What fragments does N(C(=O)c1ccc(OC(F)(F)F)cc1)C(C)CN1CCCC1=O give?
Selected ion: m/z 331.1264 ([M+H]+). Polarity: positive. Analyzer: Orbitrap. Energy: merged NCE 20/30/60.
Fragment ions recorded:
#m/e;rel. int.;ion
58.0651;4;C3H8N+
69.0334;12;C4H5O+
98.0964;4;C6H12N+
113.0397;8;
123.0353;9;
125.1070;100;C7H13N2+
126.0910;49;C7H12NO+
179.0317;5;
189.0143;15;
189.0162;44;C8H4F3O2+
246.0736;10;C11H11F3NO2+
331.1263;14;C15H18F3N2O3+
